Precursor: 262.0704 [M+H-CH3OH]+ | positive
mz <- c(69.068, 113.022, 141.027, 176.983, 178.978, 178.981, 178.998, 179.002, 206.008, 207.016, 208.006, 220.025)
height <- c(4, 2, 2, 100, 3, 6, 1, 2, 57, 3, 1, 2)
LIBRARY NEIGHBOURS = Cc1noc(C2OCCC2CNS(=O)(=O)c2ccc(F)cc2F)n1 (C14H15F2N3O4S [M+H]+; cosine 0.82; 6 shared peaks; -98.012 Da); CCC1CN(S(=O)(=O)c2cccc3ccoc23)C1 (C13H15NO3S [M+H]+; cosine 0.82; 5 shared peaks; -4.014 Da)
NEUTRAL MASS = 293.0897
FORMULA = C12H17F2NO3S
PRECURSOR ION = C11H14F2NO2S+
FRAGMENTS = 206.008 C7H6F2NO2S+; 176.983 C6H3F2O2S+; 69.068 C5H9+
RDBE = 4
SMILES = Fc1c(F)cccc1S(=O)(=O)NCC(OC)C(C)C
INSTRUMENT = Bruker timsTOF Pro 2
COLLISION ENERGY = 20 eV
CCS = 151.3
